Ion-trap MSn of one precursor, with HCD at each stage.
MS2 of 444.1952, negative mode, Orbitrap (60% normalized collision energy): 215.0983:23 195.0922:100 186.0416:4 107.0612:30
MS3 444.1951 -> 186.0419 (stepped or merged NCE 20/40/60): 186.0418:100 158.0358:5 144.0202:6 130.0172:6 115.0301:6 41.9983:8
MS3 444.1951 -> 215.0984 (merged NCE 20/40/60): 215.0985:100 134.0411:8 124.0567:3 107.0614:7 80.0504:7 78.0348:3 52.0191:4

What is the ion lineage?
C24H23FN7O- -(C16H19FN2)-> C8H4N5O-
C24H23FN7O- -(C11H11N5O)-> C13H12FN2-
adduct	[M-H]-
formula	C24H24FN7O
class	Organoheterocyclic compounds > Azoles > Imidazoles
smiles	Cc1cc(F)c(C(=O)Nc2cccc(-c3nncn3C(C)C)n2)cc1-n1cnc(C2CC2)c1
name	Selonsertib
